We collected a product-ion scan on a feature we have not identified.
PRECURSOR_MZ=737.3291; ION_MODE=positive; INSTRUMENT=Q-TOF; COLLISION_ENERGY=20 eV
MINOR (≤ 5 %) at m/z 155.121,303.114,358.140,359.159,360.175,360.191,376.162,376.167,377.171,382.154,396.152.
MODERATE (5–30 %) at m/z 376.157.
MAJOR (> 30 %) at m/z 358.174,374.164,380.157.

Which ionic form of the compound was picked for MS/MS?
[2M+Na]+
So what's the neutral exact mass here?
357.1689
Elemental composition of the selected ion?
C38H46N6NaO8+
What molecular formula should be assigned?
C19H23N3O4
Rings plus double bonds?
10
SMILES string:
Cc1nn(C)c(C)c1C1OCCC1NC(=O)c1cccc2c1OCCO2
